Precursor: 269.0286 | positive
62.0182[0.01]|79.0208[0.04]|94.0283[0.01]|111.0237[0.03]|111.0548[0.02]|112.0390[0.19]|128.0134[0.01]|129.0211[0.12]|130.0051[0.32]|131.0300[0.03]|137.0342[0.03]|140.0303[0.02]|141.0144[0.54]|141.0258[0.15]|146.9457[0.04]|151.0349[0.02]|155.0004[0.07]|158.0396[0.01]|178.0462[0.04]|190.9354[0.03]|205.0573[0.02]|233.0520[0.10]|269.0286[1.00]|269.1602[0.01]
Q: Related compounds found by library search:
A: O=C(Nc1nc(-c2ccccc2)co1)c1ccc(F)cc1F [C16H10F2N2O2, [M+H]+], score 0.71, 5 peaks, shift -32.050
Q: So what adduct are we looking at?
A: [M+H]+
Q: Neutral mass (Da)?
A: 268.0215
Q: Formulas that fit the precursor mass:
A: C7H12F4O2S2 (-0.6 ppm), C12H7ClF2N2O (-0.6 ppm), C7H4F4N4O3 (-2.3 ppm), C12H9FO4S (+2.9 ppm); 21 CHNOPSFCl formulas within 5 ppm
Q: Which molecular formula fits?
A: C12H7ClF2N2O
Q: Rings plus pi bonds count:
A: 9
Q: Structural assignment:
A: O=C(Nc1ccc(Cl)nc1)c1ccc(F)c(F)c1
Q: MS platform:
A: Orbitrap ID-X
Q: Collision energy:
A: stepped or merged NCE 20/45/60
